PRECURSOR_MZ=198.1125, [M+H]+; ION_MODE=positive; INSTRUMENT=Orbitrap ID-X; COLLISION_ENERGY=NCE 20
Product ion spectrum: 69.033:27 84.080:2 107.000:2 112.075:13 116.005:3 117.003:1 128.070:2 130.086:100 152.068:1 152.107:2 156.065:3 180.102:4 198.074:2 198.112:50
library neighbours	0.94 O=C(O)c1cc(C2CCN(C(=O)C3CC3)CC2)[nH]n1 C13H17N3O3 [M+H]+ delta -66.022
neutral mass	197.1052
formula	C10H15NO3
smiles	O=C(O)C1CCN(C(=O)C2CC2)CC1
